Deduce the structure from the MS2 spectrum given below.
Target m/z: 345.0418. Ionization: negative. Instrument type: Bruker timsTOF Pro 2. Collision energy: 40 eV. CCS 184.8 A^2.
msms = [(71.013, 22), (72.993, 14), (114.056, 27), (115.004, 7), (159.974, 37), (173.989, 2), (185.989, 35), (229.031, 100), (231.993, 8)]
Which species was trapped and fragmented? [M-H]-. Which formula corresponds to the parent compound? C14H16Cl2N2O4. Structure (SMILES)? Clc1cc(N2CCN(C(=O)COCC(=O)O)CC2)ccc1Cl.
